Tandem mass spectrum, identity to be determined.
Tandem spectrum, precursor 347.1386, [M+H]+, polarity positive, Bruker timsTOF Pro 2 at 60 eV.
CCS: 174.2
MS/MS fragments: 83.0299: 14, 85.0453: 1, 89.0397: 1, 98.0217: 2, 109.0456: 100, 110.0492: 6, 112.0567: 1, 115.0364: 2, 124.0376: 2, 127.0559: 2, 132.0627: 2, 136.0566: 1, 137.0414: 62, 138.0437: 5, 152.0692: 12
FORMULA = C16H18F4N2O2
SMILES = CC(=O)N1CC(NC(=O)c2ccc(C)c(F)c2)CCC1C(F)(F)F
